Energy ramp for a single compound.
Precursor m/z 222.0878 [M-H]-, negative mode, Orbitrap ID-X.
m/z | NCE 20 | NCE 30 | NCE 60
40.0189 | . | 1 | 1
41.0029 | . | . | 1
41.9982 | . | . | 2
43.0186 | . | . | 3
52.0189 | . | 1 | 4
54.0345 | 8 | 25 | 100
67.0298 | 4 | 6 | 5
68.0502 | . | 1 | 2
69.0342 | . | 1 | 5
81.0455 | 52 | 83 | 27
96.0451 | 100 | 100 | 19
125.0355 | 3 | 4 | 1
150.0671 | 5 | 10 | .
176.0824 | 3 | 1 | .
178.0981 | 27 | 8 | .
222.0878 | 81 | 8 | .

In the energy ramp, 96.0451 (C5H6NO-) starts as the base peak and 54.0345 (C3H4N-) ends as it.
1. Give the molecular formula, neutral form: C10H13N3O3
2. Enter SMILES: N1(C(=O)c2ccnn2C)CCCC1C(=O)O
